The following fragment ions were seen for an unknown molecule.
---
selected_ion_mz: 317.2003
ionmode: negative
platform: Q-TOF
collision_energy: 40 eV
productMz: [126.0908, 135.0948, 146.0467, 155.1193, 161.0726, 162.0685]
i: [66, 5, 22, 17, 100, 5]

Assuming [M-H]-, what neutral mass results? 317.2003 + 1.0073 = 318.2076 Da.
13 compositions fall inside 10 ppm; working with C17H26N4O2 (+6.3 ppm; RDBE 7).
Fragment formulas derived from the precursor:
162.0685 C8H8N3O-, loss of C9H17NO
161.0726 C9H9N2O-, loss of C8H16N2O
155.1193 C8H15N2O-, loss of C9H10N2O
135.0948 C8H11N2-, loss of C9H14N2O2
Which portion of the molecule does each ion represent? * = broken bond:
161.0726 *C(=O)Nc1c(C)cc(C)nc1C
155.1193 *N1CCNC(=O)C1CC(C)C
135.0948 *Nc1c(C)cc(C)nc1C
Best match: 2-(2-methylpropyl)-3-oxo-N-(2,4,6-trimethylpyridin-3-yl)piperazine-1-carboxamide (C17H26N4O2), SMILES C1(CC(C)C)C(=O)NCCN1C(=O)Nc1c(C)cc(C)nc1C
